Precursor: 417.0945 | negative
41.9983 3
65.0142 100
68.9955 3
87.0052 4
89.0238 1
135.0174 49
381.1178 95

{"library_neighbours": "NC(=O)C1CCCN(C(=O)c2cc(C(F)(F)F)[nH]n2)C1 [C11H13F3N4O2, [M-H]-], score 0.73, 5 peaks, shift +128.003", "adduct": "[M+Cl]-", "neutral_mass": "382.1253", "formula": "C17H17F3N4O3", "fragments": "381.1178 C17H16F3N4O3-, 135.0174 C4H2F3N2-, 65.0142 C3HN2-", "diagnostic_ions": "41.9983 = cyanate", "smiles": "Cc1c(NC(=O)c2cc(C(F)(F)F)[nH]n2)cccc1C(=O)N1CCOCC1", "instrument": "Orbitrap ID-X, MSn scans merged into one pseudo-MS2", "collision_energy": "merged NCE 15/20/40/60"}
